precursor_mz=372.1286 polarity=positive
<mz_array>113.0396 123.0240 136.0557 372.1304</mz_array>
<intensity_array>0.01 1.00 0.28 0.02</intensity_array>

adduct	[M+H]+
formula	C18H18FN5OS
smiles	Fc1ccc(C(=O)N(C)c2nc(-c3cc(NC(C)C)ncn3)cs2)cc1
name	FITM
instrument	Orbitrap ID-X
collision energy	45% (normalized)
